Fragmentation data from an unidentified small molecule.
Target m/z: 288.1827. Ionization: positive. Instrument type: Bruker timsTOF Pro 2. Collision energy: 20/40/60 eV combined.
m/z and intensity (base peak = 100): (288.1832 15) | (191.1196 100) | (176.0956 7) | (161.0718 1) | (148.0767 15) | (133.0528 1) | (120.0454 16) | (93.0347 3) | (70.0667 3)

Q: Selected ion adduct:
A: [M+H]+
Q: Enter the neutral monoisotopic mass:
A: 287.1746
Q: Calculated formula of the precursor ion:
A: C15H22N5O+
Q: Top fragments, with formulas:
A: 191.1196 C11H15N2O+, 148.0767 C9H10NO+, 120.0454 C7H6NO+, 93.0347 C6H5O+
Q: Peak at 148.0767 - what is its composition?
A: C9H10NO+
Q: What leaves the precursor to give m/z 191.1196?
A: C4H7N3
Q: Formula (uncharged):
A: C15H21N5O
Q: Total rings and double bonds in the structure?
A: 8
Q: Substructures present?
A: phenol; tertiary amine; aniline nitrogen; benzene ring; piperazine
Q: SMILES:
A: c1cc(O)ccc1N1CCN(Cc2nnc(C)n2C)CC1
